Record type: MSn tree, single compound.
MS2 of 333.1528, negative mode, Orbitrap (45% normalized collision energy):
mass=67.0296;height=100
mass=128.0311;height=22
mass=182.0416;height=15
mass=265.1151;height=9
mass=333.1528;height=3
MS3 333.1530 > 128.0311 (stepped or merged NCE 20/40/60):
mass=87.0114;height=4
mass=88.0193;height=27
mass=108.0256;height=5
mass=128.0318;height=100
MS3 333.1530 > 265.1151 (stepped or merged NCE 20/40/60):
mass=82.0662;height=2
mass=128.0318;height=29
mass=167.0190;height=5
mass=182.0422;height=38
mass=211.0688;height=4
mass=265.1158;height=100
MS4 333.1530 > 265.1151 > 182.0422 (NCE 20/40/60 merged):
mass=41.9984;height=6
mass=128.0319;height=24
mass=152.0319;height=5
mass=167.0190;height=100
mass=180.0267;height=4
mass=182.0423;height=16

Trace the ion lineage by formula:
C17H19F2N4O- -(C11H15N3O)-> C6H4F2N-
1. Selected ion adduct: [M-H]-
2. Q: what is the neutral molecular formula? C17H20F2N4O
3. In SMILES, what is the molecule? CC(C(=O)Nc1ccc(F)c(F)c1)N1CCCC(n2cccn2)C1
